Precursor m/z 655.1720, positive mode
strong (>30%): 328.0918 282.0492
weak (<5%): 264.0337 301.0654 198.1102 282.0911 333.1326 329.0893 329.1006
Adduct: [2M+H]+
Formula: C14H12F3N3O3
Instrument: Bruker timsTOF Pro 2
Collision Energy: 20/40/60 eV combined
Ccs: 254.0
